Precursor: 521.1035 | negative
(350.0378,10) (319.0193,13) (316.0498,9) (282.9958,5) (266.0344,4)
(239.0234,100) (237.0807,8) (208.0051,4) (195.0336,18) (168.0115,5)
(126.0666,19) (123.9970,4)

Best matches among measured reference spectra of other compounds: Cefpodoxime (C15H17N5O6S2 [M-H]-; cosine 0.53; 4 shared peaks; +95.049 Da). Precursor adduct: [M-H]-. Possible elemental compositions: C19H22N8O6S2 (+0.8 ppm), C11H27Cl2F3N10O2S2 (+3.6 ppm), C17H28ClFN2O11S (+4.1 ppm); 310 CHNOPSFCl formulas within 5 ppm. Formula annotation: C19H22N8O6S2. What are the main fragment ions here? 350.0378 C13H12N5O3S2-; 282.9958 C9H7N4O3S2-; 126.0666 C5H8N3O-; 123.9970 C4H2N3S-. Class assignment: Organoheterocyclic compounds > Lactams > Beta lactams. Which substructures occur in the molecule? carboxylic acid, amide, lactam, alcohol, thioether, pyrazole, thiazole. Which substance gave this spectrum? cefoselisum. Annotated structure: CON=C(C(=O)NC1C(=O)N2C(C(=O)O)=C(Cn3ccc(=N)n3CCO)CSC12)c1csc(N)n1. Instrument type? Orbitrap ID-X. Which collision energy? NCE 15%.
